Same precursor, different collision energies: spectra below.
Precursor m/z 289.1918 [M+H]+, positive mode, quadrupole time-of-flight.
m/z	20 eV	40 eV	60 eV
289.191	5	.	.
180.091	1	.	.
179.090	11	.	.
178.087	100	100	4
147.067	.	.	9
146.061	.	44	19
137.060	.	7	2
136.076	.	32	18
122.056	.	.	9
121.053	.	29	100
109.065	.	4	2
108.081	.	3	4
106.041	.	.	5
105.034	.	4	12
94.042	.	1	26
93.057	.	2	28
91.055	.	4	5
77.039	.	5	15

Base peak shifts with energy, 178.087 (C10H12NO2+) first, then 121.053 (C7H7NO+) at the top of the ramp.
What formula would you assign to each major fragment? 178.087 C10H12NO2+; 146.061 C9H8NO+; 136.076 C8H10NO+; 121.053 C7H7NO+; 105.034 C7H5O+; 93.057 C6H7N+; 77.039 C6H5+
Suggest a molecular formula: C17H24N2O2
Give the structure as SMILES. COc1ccc(CNC2CC3CCC2C3)cc1NC(C)=O
